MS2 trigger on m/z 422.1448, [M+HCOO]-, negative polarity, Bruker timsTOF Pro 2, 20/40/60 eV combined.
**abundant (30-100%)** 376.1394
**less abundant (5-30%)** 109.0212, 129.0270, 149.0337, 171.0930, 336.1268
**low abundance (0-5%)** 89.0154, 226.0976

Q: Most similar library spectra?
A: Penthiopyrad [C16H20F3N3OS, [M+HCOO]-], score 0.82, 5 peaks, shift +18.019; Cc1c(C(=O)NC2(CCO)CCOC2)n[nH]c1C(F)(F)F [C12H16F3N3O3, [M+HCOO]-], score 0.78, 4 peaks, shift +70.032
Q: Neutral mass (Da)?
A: 377.1463
Q: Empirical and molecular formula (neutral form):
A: C18H18F3N5O
Q: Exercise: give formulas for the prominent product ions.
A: 376.1394 C18H17F3N5O-; 336.1268 C18H15FN5O-; 149.0337 C5H4F3N2-; 129.0270 C5H3F2N2-; 109.0212 C5H2FN2-
Q: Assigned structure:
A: CN(C)c1cc(CNC(=O)c2cnn(CC(F)(F)F)c2)c2ccccc2n1
Q: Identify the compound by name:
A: N-{[2-(dimethylamino)quinolin-4-yl]methyl}-1-(2,2,2-trifluoroethyl)-1H-pyrazole-4-carboxamide
